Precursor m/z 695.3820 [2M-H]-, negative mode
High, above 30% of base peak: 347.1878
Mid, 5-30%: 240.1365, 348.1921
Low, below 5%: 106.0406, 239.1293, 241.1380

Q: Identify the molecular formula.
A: C21H24N4O
Q: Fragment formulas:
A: 347.1878 C21H23N4O-
Q: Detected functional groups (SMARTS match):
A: phenol, aniline nitrogen, benzene ring
Q: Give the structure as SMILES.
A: Oc1cccc(CNc2ccc(Cc3nnc4n3CCCCC4)cc2)c1
Q: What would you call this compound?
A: 3-({[4-({5H,6H,7H,8H,9H-[1,2,4]triazolo[4,3-a]azepin-3-yl}methyl)phenyl]amino}methyl)phenol
Q: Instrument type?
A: Bruker timsTOF Pro 2
Q: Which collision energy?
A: 60 eV
Q: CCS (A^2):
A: 254.6
